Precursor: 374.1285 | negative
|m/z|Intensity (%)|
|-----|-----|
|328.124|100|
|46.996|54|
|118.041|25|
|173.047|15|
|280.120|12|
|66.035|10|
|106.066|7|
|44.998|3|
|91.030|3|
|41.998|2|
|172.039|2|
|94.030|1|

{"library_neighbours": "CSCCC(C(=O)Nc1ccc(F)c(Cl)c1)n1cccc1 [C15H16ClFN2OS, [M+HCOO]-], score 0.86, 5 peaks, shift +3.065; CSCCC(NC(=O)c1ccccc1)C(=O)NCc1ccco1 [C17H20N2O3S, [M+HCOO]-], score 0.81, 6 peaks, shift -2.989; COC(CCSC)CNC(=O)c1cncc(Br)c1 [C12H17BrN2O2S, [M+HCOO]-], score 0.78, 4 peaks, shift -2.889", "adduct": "[M+HCOO]-", "candidate_formulas": "C13H17F2N5O3 (+1.1 ppm), C16H19N5OS (-2.2 ppm), C16H25ClNO2P (-2.6 ppm); 21 CHNOPSFCl formulas within 5 ppm", "formula": "C16H19N5OS", "neutral_losses": "CH2O2 (formic acid from the adduct) to 328.124", "smiles": "CSCCC(C(=O)NCc1nnc2ccccn12)n1cccc1", "name": "4-(methylsulfanyl)-2-(1H-pyrrol-1-yl)-N-([1,2,4]triazolo[4,3-a]pyridin-3-ylmethyl)butanamide", "instrument": "Orbitrap ID-X, MSn scans merged into one pseudo-MS2", "collision_energy": "merged NCE 15/20/40/60"}
